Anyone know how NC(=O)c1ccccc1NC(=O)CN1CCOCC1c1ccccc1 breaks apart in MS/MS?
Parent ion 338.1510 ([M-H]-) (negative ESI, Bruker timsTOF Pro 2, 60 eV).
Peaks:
weak: m/z 158.0482 [C9H6N2O-]
medium: m/z 92.0503 [C6H6N-], 159.0567 [C9H7N2O-]
strong: m/z 117.0463 [C7H5N2-]
Ion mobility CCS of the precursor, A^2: 182.8
